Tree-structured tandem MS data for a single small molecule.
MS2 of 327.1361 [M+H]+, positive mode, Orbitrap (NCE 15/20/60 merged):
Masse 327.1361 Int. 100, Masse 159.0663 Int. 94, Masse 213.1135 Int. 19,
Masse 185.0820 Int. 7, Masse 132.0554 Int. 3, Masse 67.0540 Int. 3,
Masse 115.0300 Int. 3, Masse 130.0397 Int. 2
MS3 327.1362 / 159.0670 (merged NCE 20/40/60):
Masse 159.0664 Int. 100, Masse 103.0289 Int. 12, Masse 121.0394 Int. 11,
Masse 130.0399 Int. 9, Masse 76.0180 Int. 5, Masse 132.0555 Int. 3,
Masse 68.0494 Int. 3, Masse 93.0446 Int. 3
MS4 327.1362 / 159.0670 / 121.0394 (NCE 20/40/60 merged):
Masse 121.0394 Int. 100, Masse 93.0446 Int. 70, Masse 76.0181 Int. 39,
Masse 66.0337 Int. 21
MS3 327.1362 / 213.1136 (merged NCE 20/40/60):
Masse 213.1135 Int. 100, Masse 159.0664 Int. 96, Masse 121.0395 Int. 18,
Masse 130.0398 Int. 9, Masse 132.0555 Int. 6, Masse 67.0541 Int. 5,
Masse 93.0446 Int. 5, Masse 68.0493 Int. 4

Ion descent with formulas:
C16H16FN6O+, minus C8H9FN2O gives C8H7N4+
C16H16FN6O+, minus C4H3FN2O gives C12H13N4+
1. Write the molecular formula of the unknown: C16H15FN6O
2. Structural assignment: Fc1cnc(OC2CCN(c3ncnc4ncccc34)CC2)nc1
